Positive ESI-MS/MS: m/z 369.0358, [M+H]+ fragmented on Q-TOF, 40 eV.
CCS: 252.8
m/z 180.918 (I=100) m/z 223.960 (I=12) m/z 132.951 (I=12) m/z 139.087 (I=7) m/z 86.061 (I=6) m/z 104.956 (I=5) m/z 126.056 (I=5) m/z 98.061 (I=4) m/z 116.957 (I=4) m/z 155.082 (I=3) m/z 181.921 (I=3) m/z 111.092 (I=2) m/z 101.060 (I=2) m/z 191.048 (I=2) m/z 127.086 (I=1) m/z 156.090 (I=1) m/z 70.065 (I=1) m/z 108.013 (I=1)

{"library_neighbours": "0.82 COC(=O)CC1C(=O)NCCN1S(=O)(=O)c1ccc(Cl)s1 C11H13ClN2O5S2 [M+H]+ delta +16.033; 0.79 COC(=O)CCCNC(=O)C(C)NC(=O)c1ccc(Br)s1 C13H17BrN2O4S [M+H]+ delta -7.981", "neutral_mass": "368.0267", "formula": "C12H17ClN2O5S2", "fragments": "223.960 C6H7ClNO2S2+, 180.918 C4H2ClO2S2+, 155.082 C7H11N2O2+, 139.087 C7H11N2O+, 126.056 C6H8NO2+, 98.061 C5H8NO+, 86.061 C4H8NO+", "smiles": "COC(=O)CCCNC(=O)CN(C)S(=O)(=O)c1ccc(Cl)s1"}
